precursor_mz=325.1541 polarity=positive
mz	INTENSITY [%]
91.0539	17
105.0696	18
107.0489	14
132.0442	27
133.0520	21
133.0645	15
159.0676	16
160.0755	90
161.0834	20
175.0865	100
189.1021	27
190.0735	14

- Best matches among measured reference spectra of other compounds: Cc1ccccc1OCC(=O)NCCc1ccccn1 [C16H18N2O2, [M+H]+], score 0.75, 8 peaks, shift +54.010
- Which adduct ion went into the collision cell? [M+H]+
- Which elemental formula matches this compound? C19H20N2O3
- Degree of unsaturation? 11
- Groups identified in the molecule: amide; benzene ring
- Compound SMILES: Cc1ccc(OCC(=O)NN=C2CCOc3c(C)cccc32)cc1
- Instrument: Orbitrap ID-X
- Energy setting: NCE 60
